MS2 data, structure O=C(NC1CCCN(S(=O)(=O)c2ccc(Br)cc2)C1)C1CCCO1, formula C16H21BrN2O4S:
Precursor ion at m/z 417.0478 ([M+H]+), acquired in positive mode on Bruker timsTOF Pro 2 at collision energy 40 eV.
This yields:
mz,intensity,formula
71.050,39,C4H7O+
82.066,3,C5H8N+
83.074,4,C5H9N+
154.950,41,C6H4Br+
182.955,11,
218.912,100,C6H4BrO2S+
247.938,58,C7H7BrNO2S+
301.986,93,C11H13BrNO2S+
319.011,9,C11H16BrN2O2S+
CCS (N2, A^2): 275.3
